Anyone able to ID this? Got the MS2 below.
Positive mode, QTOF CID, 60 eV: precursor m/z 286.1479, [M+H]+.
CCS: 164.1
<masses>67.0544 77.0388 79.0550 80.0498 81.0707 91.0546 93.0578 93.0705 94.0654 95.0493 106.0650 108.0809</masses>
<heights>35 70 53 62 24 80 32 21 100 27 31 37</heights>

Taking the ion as [M+H]+, the neutral mass is 286.1479 - 1.0073 = 285.1406 Da.
Elemental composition C14H23NO3S (+2.7 ppm, RDBE 4), picked from 17 formulas within 10 ppm.
Subformula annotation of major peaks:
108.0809 C7H10N+, loss of C7H14O3S
94.0654 C6H8N+, loss of C8H16O3S
91.0546 C7H7+, loss of C7H17NO3S
80.0498 C5H6N+, loss of C9H18O3S
79.0550 C6H7+, loss of C8H17NO3S
77.0388 C6H5+, loss of C8H19NO3S
67.0544 C5H7+, loss of C9H17NO3S
Product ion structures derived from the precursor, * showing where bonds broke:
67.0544 *CC1CCC1
Verdict: 2-cyclobutylmethanesulfonyl-1-cyclopropyl-5-oxa-2-azaspiro[3.4]octane, formula C14H23NO3S, SMILES O=S(=O)(CC1CCC1)N1CC2(CCCO2)C1C1CC1.
Caveat: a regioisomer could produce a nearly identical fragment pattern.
